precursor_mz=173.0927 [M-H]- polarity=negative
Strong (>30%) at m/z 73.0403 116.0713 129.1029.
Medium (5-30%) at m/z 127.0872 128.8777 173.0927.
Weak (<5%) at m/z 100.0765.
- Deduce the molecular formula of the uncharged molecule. C7H14N2O3
- Chemotaxonomic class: Carboxylic acids and derivatives / Amino acids, peptides, and analogues
- Structure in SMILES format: CC(C)C(NC(=O)CN)C(=O)O
- What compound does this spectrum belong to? Glycyl-L-valine
- MS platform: Orbitrap ID-X
- Energy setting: NCE 30
